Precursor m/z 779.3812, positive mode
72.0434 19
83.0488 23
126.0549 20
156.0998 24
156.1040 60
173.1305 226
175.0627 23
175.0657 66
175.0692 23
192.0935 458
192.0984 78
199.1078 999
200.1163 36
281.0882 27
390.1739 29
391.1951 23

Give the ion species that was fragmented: [2M+H]+
Provide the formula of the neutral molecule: C19H24FN5O3
What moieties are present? amide, urea, benzene ring, imidazole, aryl fluoride
Structure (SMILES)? CN(C)C(=O)C1CCC(CNC(=O)NCc2ccc(-n3ccnc3)c(F)c2)O1
Which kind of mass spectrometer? Bruker timsTOF Pro 2
Collision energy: 60 eV
Collision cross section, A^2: 265.8
